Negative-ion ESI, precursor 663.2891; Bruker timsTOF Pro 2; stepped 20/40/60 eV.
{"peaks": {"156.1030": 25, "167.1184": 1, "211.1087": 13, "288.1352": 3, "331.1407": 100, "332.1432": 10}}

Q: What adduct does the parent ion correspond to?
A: [2M-H]-
Q: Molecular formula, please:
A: C16H20N4O4
Q: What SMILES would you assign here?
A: c1cccn2c(=O)n(CC(=O)N3CCCCC3CCC(=O)O)nc12
